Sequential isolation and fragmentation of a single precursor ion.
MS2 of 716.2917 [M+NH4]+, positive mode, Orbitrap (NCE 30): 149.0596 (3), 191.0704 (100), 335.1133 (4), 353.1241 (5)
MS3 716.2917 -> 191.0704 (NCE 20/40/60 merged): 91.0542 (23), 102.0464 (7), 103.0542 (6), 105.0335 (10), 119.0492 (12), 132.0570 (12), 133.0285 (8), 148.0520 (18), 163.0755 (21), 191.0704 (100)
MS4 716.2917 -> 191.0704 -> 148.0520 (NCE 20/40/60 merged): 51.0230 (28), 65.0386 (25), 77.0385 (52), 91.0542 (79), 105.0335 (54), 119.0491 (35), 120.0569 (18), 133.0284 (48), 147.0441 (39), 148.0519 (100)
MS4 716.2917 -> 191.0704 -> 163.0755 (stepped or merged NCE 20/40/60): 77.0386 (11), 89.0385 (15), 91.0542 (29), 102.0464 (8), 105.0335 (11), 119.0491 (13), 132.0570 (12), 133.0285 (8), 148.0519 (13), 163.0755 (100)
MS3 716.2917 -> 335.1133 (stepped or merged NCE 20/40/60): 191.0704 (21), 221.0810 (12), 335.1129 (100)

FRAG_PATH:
C36H46NO14+ -(C25H35NO11)-> C11H11O3+ -(C2H3O)-> C9H8O2+
C36H46NO14+ -(C25H35NO11)-> C11H11O3+ -(CO)-> C10H11O2+
C36H46NO14+ -(C19H27NO7)-> C17H19O7+
1. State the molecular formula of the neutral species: C36H42O14
2. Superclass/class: Phenylpropanoids and polyketides > Diarylheptanoids > Linear diarylheptanoids
3. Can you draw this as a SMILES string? COc1ccc(C=CC(=O)OCC2OC(OC(CCc3ccc(O)c(O)c3)CC(=O)CCc3ccc(O)c(O)c3)C(O)C(O)C2O)cc1OC
